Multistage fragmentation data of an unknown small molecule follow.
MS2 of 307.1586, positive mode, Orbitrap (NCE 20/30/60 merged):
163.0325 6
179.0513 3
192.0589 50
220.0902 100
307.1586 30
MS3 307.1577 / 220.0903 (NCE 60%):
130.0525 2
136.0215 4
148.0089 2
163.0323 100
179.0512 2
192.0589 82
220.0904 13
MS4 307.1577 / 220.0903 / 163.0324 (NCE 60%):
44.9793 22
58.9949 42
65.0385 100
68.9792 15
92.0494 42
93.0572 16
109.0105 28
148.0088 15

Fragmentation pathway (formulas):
C15H23N4OS+, minus C4H9NO gives C11H14N3S+, minus C3H7N gives C8H7N2S+
Question: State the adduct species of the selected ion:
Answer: [M+H]+
Question: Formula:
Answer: C15H22N4OS
Question: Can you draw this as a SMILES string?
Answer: Cc1sc2ncnc(NCCCN3CCOCC3)c2c1C
